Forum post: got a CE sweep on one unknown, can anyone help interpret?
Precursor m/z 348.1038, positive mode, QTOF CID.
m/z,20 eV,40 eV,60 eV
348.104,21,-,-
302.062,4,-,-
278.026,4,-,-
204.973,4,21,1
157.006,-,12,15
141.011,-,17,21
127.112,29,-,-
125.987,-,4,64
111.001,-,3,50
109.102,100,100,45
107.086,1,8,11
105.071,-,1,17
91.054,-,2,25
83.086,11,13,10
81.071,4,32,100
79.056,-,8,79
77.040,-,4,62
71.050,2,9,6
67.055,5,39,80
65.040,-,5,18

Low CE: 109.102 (C8H13+) most intense. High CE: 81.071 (C6H9+) most intense.
adduct: [M+H]+
fragments: 204.973 C7H6ClO3S+; 141.011 C7H6ClO+; 127.112 C8H15O+; 111.001 C6H4Cl+; 109.102 C8H13+; 107.086 C8H11+; 91.054 C7H7+; 83.086 C6H11+
formula: C15H22ClNO4S
smiles: COc1ccc(S(=O)(=O)NC2CCOC(C(C)C)C2)cc1Cl
